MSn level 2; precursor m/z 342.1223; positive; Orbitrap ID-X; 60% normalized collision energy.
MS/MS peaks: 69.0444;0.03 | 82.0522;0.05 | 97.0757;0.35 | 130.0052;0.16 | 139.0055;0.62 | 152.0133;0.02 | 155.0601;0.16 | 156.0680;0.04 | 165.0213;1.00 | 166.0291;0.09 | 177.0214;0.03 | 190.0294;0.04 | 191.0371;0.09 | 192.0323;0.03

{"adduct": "[M+H]+", "formula": "C16H16ClN7", "smiles": "CCc1nccn1Cc1cn(Cc2cn3cc(Cl)ccc3n2)nn1"}
